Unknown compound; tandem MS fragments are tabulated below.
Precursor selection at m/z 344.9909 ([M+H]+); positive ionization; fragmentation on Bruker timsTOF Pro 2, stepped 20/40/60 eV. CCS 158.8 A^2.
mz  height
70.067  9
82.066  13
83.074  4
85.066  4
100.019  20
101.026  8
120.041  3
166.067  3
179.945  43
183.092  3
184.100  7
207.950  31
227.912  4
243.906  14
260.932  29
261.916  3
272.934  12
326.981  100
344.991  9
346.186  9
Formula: C12H13BrN2O3S
Smiles: N#Cc1c(Br)cccc1S(=O)(=O)N1CCCC1CO
